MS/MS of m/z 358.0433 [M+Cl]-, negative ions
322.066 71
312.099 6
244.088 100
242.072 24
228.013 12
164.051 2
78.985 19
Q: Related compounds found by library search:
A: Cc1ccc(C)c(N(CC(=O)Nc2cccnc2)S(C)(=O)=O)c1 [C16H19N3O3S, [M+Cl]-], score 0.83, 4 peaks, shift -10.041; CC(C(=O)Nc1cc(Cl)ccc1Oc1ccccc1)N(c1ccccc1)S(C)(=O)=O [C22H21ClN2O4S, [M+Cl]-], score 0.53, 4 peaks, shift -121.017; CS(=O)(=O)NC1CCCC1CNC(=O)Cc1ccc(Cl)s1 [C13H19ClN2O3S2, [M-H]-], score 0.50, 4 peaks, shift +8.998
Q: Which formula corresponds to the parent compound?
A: C14H14FN3O3S
Q: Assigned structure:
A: CS(=O)(=O)N(CC(=O)Nc1cccnc1)c1cccc(F)c1
Q: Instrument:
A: Orbitrap ID-X
Q: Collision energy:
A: 20% (normalized)
